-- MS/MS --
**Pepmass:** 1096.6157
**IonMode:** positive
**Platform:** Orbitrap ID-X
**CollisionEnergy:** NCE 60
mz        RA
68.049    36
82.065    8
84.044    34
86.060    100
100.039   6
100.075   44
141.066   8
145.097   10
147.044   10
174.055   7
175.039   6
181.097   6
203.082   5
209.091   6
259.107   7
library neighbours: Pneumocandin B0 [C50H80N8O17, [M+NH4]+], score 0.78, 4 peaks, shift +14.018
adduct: [M+NH4]+
formula: C51H82N8O17
np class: Amino acids and Peptides > Oligopeptides > Cyclic peptides
smiles: CCC(C)CC(C)CCCCCCCCC(=O)NC1CC(O)C(O)NC(=O)C2C(O)C(C)CN2C(=O)C(C(O)CC(N)=O)NC(=O)C(C(O)C(O)c2ccc(O)cc2)NC(=O)C2CC(O)CN2C(=O)C(C(C)O)NC1=O
name: Pneumocandin A0
reported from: Glarea lozoyensis
